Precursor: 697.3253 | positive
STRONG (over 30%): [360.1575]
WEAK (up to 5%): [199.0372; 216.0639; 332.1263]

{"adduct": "[2M+Na]+", "neutral_mass": "337.1678", "formula": "C21H23NO3", "smiles": "Cc1ccccc1C1(NC(=O)CCc2ccccc2C(=O)O)CCC1", "name": "2-(2-{[1-(2-methylphenyl)cyclobutyl]carbamoyl}ethyl)benzoic acid", "instrument": "Bruker timsTOF Pro 2", "collision_energy": "20/40/60 eV combined", "ccs": "254.4"}
